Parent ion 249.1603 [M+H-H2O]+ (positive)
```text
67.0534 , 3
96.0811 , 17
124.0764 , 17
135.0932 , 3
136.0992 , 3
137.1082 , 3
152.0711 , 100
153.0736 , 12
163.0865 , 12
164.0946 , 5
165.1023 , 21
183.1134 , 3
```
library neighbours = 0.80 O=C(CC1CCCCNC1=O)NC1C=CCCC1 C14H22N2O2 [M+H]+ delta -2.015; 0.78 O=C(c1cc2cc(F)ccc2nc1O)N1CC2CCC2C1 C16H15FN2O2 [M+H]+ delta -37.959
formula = C14H22N2O3
smiles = C1(N(C)C(=O)c2cc(C(C)(C)C)on2)CCCC1O
instrument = Bruker timsTOF Pro 2
collision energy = 40 eV
ccs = 160.7
